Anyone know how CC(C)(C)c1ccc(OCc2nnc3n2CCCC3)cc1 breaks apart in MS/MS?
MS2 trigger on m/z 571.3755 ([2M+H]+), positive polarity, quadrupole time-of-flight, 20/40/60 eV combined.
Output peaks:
136.0871:97 137.0948:282 230.1271:35 286.1920:999
